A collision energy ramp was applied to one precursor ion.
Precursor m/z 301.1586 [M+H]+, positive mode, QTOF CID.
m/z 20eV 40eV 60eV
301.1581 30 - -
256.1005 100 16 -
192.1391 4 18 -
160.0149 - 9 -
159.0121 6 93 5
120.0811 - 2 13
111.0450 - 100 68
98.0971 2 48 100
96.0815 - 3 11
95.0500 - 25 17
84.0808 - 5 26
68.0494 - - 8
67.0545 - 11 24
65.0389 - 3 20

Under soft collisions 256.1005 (C12H18NO3S+) leads; under hard collisions 98.0971 (C6H12N+) leads.
Which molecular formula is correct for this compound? C14H24N2O3S. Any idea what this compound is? ({1-[(2,5-dimethylfuran-3-yl)sulfonyl]piperidin-4-yl}methyl)(ethyl)amine. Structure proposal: S(=O)(=O)(c1cc(C)oc1C)N1CCC(CNCC)CC1.
